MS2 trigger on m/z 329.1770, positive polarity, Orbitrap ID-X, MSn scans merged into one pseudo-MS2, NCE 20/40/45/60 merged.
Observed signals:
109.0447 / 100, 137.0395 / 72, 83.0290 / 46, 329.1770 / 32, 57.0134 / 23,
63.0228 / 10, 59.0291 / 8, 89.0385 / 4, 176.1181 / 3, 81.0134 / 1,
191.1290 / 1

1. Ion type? [M+H]+
2. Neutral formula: C18H21FN4O
3. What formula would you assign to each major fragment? 176.1181 C10H14N3+, 137.0395 C8H6FO+, 109.0447 C7H6F+, 89.0385 C7H5+, 63.0228 C5H3+
4. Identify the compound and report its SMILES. Cc1cccc(C(=O)N2CCCC(c3n[nH]c(C4CC4)n3)C2)c1F
